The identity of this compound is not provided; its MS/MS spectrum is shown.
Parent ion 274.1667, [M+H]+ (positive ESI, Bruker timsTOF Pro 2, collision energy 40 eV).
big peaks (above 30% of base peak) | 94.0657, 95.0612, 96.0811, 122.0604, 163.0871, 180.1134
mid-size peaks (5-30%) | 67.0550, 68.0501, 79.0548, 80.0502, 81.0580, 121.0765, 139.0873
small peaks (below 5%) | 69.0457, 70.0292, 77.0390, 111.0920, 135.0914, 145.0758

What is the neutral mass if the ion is [M+H]+? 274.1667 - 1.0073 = 273.1594 Da.
Even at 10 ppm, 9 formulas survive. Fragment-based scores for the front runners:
C14H19N5O +1.7 ppm, 100%
C11H20FN5O2 -2.5 ppm, 91%
C12H24N3O2P -4.4 ppm, 91%
Result: C14H19N5O explains the most MS/MS signal at +1.7 ppm, RDBE 8.
Interpretation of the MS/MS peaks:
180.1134 C9H14N3O+, loss of C5H6N2
163.0871 C9H11N2O+, loss of C5H9N3
121.0765 C7H9N2+, loss of C7H11N3O
95.0612 C5H7N2+, loss of C9H13N3O
80.0502 C5H6N+, loss of C9H14N4O
Answer: C14H19N5O, Cc1ncc(C(=O)NC(C)c2cn[nH]c2)c(C(C)C)n1
